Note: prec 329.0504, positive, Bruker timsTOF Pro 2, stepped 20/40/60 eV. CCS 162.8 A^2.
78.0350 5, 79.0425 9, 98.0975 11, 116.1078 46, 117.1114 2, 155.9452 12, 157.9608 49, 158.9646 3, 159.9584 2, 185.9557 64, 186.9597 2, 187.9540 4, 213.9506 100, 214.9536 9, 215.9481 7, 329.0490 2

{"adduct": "[M+H]+", "formula": "C13H17BrN2O3", "precursor_ion": "C13H18BrN2O3+", "fragments": "213.9506 C7H5BrNO2+; 185.9557 C6H5BrNO+; 157.9608 C5H5BrN+; 155.9452 C5H3BrN+; 116.1078 C6H14NO+", "smiles": "O=C(Cn1cc(Br)ccc1=O)N1CCCC(O)CC1", "name": "5-bromo-1-[2-(4-hydroxyazepan-1-yl)-2-oxoethyl]-1,2-dihydropyridin-2-one"}
